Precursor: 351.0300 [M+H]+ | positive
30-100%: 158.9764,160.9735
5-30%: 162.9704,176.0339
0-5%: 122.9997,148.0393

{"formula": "C16H12Cl2N2O3", "precursor_ion": "C16H13Cl2N2O3+", "name": "N-[(2,4-dichlorophenyl)methyl]-3-oxo-3,4-dihydro-2H-1,4-benzoxazine-6-carboxamide", "smiles": "O=C1COc2ccc(C(=O)NCc3ccc(Cl)cc3Cl)cc2N1", "instrument": "Bruker timsTOF Pro 2", "collision_energy": "40 eV", "ccs": "182.9"}
